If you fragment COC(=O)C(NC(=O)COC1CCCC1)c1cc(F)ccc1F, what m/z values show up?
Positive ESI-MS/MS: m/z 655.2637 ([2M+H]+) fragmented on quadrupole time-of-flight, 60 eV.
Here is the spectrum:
{"mz_array": [142.046,200.052,157.044,202.065,157.048,69.069], "intensity_array": [100.0,78.9,19.5,11.6,5.5,2.1], "label": ["C7H6F2N+","C9H8F2NO2+","","","C7H9O4+","C5H9+"]}
